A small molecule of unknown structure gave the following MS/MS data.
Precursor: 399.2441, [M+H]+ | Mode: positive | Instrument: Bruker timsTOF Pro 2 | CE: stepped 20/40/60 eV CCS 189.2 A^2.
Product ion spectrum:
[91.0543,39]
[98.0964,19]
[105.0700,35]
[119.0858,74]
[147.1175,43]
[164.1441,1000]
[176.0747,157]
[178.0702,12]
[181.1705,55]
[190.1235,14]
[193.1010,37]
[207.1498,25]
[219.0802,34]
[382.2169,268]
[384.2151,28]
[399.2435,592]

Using [M+H]+, the arithmetic 399.2441 - 1.0073 gives 398.2368 Da for M.
formula_candidates=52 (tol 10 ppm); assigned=C19H34N4O3S; error=+4.2 ppm; rdbe=5
Annotated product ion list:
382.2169 C19H32N3O3S+, loss of ammonia (H3N)
181.1705 C11H21N2+, loss of C8H14N2O3S
176.0747 C7H14NO2S+, loss of C12H21N3O
164.1441 C11H18N+, loss of C8H17N3O3S
119.0858 C9H11+, loss of C10H24N4O3S
These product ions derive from CS(=O)(=O)N1CCC(CNC(=O)NCC2(N)C3CC4CC(C3)CC2C4)CC1, molecular formula C19H34N4O3S.
